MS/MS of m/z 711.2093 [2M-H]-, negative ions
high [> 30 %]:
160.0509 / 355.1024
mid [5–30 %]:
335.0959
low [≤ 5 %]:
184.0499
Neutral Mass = 356.1085
Formula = C18H14F2N4O2
Instrument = Bruker timsTOF Pro 2
Collision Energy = 40 eV
Ccs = 275.5
